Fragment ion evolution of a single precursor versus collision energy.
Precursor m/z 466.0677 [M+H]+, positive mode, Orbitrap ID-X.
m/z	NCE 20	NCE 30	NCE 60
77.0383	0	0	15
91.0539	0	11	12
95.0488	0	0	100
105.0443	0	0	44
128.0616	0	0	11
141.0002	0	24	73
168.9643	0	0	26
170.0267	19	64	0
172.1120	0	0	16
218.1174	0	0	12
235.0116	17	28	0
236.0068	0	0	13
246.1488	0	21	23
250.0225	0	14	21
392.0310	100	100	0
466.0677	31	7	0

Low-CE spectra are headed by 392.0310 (C18H19BrNO2S+); high-CE spectra are headed by 95.0488 (C6H7O+).
Question: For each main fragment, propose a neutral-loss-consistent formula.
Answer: 392.0310 C18H19BrNO2S+, 250.0225 C12H13BrN+, 246.1488 C15H20NO2+, 235.0116 C12H12Br+, 170.0267 C7H8NO2S+, 168.9643 C7H6Br+, 141.0002 C6H5O2S+, 128.0616 C10H8+
Question: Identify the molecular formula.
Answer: C21H24BrNO4S
Question: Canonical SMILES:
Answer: CCOC(=O)C1(Cc2ccccc2Br)CCN(S(=O)(=O)c2ccccc2)CC1
